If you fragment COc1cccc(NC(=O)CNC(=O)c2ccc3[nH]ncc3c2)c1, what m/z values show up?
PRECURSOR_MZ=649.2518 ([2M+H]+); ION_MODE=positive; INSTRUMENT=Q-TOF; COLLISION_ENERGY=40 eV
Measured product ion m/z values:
# dominant (over 30%)
145.041	202.061
# intermediate (5 to 30%)
174.067
# minor (up to 5%)
325.129
